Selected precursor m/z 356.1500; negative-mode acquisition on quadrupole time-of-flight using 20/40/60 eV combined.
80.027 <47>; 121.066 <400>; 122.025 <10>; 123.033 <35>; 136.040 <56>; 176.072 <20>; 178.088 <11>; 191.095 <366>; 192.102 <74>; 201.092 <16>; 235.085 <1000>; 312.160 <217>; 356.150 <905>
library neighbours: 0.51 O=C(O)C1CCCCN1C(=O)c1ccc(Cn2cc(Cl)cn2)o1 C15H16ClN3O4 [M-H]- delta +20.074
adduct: [M-H]-
formula: C20H23NO5
groups: carboxylic acid; amide; benzene ring; piperidine; furan
smiles: Cc1ccc(OCc2ccc(C(=O)N3CCCC(C(=O)O)C3)o2)c(C)c1
